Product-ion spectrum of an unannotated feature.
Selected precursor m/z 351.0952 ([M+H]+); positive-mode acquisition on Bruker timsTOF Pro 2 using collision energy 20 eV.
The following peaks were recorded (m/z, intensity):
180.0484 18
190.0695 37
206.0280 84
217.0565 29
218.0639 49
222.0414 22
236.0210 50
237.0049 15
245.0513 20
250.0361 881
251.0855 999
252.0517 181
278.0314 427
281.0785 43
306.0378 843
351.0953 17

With [M+H]+ as the ion type, we get M = 351.0952 - 1.0073 = 350.0879.
Accurate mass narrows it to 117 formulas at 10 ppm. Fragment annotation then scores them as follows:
C11H15FN4O8 +1.5 ppm, 100%
C13H12F2N8S +1.6 ppm, 100%
C10H13F3N8OS -1.7 ppm, 100%
C9H17F3N4O5S +2.1 ppm, 100%
C15H18N4O2S2 +2.3 ppm, 100%
Peak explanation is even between C15H18N4O2S2 and C11H15FN4O8. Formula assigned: C15H18N4O2S2 (+2.3 ppm, RDBE 9).
The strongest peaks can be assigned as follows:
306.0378 C13H12N3O2S2+, loss of dimethylamine or ethylamine (C2H7N)
251.0855 C12H15N2O2S+, loss of C3H4N2S
206.0280 C10H8NO2S+, loss of C5H11N3S
190.0695 C11H12NS+, loss of C4H7N3O2S
Identified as CCNC(=O)c1c(NC(=O)c2snnc2C)sc2c1CCCC2 (molecular formula C15H18N4O2S2).
